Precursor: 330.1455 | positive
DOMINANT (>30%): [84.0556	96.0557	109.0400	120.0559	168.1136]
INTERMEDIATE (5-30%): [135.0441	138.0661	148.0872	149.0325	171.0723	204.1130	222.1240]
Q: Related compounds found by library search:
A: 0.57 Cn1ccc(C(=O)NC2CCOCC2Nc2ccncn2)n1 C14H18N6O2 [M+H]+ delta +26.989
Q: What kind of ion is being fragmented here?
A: [M+H]+
Q: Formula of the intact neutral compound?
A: C17H19N3O4
Q: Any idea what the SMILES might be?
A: O=C(Nc1ccnn1CC1CCOC1)C1COc2ccccc2O1
Q: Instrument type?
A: Bruker timsTOF Pro 2
Q: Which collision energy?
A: 60 eV
Q: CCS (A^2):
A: 172.5
